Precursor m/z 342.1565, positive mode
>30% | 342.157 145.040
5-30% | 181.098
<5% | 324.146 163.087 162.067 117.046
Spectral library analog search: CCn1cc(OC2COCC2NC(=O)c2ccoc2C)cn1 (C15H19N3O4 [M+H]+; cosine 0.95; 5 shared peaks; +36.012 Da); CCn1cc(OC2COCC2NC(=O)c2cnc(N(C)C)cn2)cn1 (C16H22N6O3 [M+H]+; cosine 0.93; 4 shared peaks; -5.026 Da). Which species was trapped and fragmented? [M+H]+. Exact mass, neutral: 341.1488. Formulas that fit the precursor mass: C17H19N5O3 (+1.3 ppm), C15H21F2N5S (+1.9 ppm), C15H24N3O4P (-3.6 ppm), C16H23NO7 (+5.2 ppm), C15H16FN9 (-6.0 ppm); 44 CHNOPSFCl formulas within 10 ppm. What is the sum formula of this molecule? C17H19N5O3. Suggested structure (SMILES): CCn1cc(OC2COCC2NC(=O)c2cccc3[nH]ncc23)cn1. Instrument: Bruker timsTOF Pro 2. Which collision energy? 20 eV. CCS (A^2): 178.2.
